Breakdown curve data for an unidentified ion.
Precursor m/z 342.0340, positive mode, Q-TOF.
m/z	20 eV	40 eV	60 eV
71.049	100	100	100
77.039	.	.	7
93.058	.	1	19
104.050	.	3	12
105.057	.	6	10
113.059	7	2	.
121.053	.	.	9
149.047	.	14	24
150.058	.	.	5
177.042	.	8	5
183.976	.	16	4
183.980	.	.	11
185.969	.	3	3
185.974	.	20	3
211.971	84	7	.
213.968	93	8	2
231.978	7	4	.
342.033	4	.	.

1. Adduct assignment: [M+H]+
2. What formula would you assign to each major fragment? 211.971 C8H7BrNO+, 183.976 C7H7BrN+, 149.047 C8H7NO2+, 104.050 C7H6N+, 93.058 C6H7N+, 71.049 C4H7O+
3. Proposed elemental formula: C14H16BrNO4
4. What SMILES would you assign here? c1c(Br)cc(C(=O)O)c(C)c1NC(=O)CC1CCCO1
